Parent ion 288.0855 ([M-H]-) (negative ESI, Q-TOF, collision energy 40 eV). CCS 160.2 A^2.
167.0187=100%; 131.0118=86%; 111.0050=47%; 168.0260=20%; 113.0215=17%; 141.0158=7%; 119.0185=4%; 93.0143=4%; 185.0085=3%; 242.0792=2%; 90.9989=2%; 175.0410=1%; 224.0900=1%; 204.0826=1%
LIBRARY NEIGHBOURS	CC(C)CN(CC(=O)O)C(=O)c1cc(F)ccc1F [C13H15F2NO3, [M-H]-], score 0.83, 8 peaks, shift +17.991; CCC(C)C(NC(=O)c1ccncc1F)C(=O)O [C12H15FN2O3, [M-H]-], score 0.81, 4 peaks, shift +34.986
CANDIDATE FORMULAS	C9H20ClNO7 (-0.2 ppm), C13H14F3NO3 (+0.7 ppm), C6H14F3N7OS (-1.7 ppm), C9H21FNO4PS (+5.1 ppm), C13H20ClNO2S (+8.5 ppm); 37 CHNOPSFCl formulas within 10 ppm
FORMULA	C13H14F3NO3
FRAGMENTS	167.0187 C8H3F2NO-, 141.0158 C7H3F2O-, 131.0118 C6H2F3-, 111.0050 C6HF2-, 93.0143 C6H2F-
RDBE	6
GROUPS	carboxylic acid; amide; benzene ring; aryl fluoride
SMILES	CCC(C)N(CC(=O)O)C(=O)c1ccc(F)c(F)c1F
